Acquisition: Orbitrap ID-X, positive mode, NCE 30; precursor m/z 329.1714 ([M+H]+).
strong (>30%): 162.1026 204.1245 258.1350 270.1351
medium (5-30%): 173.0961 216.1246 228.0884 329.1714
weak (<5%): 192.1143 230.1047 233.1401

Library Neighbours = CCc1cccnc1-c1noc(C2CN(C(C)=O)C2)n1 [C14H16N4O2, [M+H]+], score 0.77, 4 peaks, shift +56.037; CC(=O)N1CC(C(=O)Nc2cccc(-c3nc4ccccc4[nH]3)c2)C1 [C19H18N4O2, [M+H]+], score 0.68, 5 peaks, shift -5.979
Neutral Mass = 328.1648
Formula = C16H20N6O2
Groups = amide; pyrazole; pyrimidine
Smiles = CC(=O)N1CC(C(=O)Nc2cc(C(C)C)nn2-c2ncccn2)C1
Name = 1-acetyl-N-[3-(propan-2-yl)-1-(pyrimidin-2-yl)-1H-pyrazol-5-yl]azetidine-3-carboxamide
